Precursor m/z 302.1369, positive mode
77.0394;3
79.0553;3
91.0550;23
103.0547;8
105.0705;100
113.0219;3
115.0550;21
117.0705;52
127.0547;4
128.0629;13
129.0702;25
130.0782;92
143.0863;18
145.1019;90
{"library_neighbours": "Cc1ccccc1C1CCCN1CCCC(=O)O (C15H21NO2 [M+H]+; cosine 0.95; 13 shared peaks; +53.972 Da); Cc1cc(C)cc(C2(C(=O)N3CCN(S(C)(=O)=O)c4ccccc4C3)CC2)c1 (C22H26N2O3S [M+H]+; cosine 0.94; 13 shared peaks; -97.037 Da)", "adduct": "[M+H]+", "formula": "C15H18F3NO2", "fragments": "130.0782 C10H10+; 129.0702 C10H9+; 103.0547 C8H7+", "rdbe": "6", "groups": "amide; benzene ring; trifluoromethyl", "smiles": "Cc1ccccc1C1CC(NC(=O)COCC(F)(F)F)C1", "instrument": "Bruker timsTOF Pro 2", "collision_energy": "40 eV", "ccs": "172.8"}
